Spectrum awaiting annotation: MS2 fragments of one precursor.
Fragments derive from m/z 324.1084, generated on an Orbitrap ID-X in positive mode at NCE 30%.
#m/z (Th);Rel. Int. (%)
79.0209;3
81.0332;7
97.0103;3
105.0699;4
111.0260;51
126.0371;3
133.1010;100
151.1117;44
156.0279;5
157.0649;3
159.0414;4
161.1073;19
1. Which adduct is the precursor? [M+H]+
2. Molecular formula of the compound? C16H21NO2S2
3. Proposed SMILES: Cc1cc(C)c(C)c(S(=O)(=O)NCCc2ccsc2)c1C
